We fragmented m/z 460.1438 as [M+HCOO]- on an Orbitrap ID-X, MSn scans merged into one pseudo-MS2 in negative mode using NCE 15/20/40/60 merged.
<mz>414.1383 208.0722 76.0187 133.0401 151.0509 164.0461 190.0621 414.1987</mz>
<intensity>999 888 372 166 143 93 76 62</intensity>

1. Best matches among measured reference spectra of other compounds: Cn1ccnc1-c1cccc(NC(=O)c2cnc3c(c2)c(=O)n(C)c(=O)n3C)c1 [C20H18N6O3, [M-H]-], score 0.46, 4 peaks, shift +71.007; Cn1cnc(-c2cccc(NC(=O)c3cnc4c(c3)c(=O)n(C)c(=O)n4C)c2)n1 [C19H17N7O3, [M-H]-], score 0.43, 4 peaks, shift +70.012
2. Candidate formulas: C20H19F2N5O3 (0.0 ppm), C14H29N3O7S2 (+2.2 ppm), C10H25F3N5O7P (+3.0 ppm), C16H26N5O4PS (+3.1 ppm), C16H28Cl2FN3O4 (+3.6 ppm); 72 CHNOPSFCl formulas within 5 ppm
3. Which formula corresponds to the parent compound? C20H19F2N5O3
4. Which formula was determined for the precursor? C21H20F2N5O5-
5. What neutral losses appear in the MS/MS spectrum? CH2O2 (formic acid from the adduct) to 414.1383
6. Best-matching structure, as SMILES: Cn1c(=O)c2cc(C(=O)NC3CCN(c4ccc(F)cc4F)C3)cnc2n(C)c1=O
